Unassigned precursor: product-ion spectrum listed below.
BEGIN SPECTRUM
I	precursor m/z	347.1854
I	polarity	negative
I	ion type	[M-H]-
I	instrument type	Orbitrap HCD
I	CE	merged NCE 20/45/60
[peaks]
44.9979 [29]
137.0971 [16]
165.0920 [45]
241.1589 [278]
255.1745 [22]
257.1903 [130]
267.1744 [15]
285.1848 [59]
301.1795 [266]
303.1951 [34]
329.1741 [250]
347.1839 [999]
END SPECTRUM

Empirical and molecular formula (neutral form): C20H28O5. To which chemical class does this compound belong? Lipids and lipid-like molecules > Prenol lipids > Terpene lactones. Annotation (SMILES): C=C1CC2(C(=O)O)CC1CCC2C1(C)CCCC2(C)C(=O)OC(O)C21.
